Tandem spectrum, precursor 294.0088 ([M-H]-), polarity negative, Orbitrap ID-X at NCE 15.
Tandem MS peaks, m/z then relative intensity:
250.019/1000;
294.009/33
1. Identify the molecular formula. C14H11Cl2NO2
2. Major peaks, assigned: 250.019 C13H10Cl2N-
3. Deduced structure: O=C(O)Cc1ccccc1Nc1c(Cl)cccc1Cl
4. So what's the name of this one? diclofenac
